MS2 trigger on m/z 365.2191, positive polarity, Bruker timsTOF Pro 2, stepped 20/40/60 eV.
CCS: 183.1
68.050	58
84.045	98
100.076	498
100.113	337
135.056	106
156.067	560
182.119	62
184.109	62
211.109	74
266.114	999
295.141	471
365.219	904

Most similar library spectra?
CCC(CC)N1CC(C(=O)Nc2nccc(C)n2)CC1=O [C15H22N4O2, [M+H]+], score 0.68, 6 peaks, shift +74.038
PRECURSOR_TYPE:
[M+H]+
Formulas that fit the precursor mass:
C19H24N8 (-1.6 ppm), C18H28N4O4 (+2.1 ppm), C13H28F4N4O3 (+5.7 ppm), C15H32N4O4S (-7.1 ppm), C15H29F5N2O2 (-8.5 ppm); 35 CHNOPSFCl formulas within 10 ppm
State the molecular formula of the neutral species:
C18H28N4O4
Give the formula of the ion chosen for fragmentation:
C18H29N4O4+
rdbe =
7
Report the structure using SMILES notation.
CCC(CC)N1CC(C(=O)N2CC(OC)CC2c2nnc(C)o2)CC1=O
